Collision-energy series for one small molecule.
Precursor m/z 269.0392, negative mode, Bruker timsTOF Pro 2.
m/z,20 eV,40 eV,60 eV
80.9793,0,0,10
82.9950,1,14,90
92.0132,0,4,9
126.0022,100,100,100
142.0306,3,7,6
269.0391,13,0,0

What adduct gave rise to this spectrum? [M-H]-
Suggest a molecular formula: C14H10N2O2S
Candidate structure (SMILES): C#Cc1cccc(NC(=O)c2ccc(C(N)=O)s2)c1
